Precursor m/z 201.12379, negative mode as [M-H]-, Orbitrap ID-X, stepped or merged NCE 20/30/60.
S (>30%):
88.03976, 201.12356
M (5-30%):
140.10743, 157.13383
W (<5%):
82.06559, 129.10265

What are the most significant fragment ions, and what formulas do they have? 157.13383 C8H17N2O-, 140.10743 C8H14NO-, 88.03976 C3H6NO2-, 82.06559 C5H8N-
Chemical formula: C9H18N2O3
Total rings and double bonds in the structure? 2
Class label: Carboxylic acids and derivatives
What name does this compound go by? L-Leucyl-L-alanine
Predicted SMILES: N(C(=O)C(N)CC(C)C)C(C)C(=O)O
